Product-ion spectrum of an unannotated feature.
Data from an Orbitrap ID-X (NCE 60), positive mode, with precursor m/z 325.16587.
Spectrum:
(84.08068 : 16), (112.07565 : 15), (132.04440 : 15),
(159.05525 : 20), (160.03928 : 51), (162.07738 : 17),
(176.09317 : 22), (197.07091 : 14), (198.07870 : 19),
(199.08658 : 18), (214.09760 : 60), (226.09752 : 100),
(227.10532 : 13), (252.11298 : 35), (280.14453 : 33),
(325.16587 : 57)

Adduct [M+H]+ -> M = 325.16587 - 1.0073 = 324.1586 Da
Considering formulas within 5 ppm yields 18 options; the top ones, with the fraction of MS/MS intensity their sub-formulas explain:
C18H20N4O2 -0.1 ppm, 91%
C9H22FN8O2P -0.4 ppm, 84%
C13H21ClN8 +2.5 ppm, 78%
C11H17FN10O +4.7 ppm, 81%
Highest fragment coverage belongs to C18H20N4O2, which deviates by -0.1 ppm and has RDBE 11.
Annotated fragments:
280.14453 C17H18N3O+, loss of formamide (or NH3 + CO) (CH3NO)
252.11298 C15H14N3O+, loss of C3H7NO
226.09752 C13H12N3O+, loss of C5H9NO
214.09760 C12H12N3O+, loss of C6H9NO
198.07870 C12H10N2O+, loss of C6H11N2O
Fragmentation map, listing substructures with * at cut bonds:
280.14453 *C1CCN(c2nc(CC)nc3c2oc2ccccc23)CC1
214.09760 *N(*)c1nc(CC)nc2c1oc1ccccc12
198.07870 *c1nc(CC)nc2c1oc1ccccc12
Final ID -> CCc1nc(N2CCC(C(N)=O)CC2)c2oc3ccccc3c2n1 | C18H20N4O2
